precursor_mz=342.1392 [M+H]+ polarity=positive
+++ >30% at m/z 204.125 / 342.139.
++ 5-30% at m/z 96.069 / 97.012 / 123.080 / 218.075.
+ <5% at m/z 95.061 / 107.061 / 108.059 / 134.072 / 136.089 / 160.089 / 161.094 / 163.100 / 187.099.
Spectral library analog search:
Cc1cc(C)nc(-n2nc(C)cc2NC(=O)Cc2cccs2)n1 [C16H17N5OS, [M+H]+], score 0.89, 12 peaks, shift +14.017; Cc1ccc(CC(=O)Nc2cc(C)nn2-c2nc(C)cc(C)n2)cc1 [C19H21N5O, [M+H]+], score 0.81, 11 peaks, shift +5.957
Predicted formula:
C17H19N5OS
How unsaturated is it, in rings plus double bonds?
11
Which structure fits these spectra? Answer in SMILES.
Cc1cc(C)nc(-n2nc(C)cc2NC(=O)CCc2cccs2)n1
Instrument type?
Bruker timsTOF Pro 2
Collision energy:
20/40/60 eV combined
Collision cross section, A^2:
177.3
